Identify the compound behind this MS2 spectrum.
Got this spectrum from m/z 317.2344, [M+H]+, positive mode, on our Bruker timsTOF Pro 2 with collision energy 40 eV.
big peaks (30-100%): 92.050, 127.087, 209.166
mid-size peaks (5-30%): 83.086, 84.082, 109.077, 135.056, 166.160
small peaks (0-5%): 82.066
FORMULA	C18H28N4O
SMILES	O=C(NCc1ccccn1)NC1CCN(C2CCCCC2)CC1
NAME	1-(1-cyclohexylpiperidin-4-yl)-3-[(pyridin-2-yl)methyl]urea
